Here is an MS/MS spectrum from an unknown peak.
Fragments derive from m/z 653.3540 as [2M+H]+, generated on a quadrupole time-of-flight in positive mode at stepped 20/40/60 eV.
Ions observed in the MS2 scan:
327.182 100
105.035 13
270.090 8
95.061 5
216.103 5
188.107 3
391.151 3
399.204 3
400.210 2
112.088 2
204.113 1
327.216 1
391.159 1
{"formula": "C18H22N4O2", "smiles": "Cn1nccc1CNC(=O)C1CCN(C(=O)c2ccccc2)CC1"}
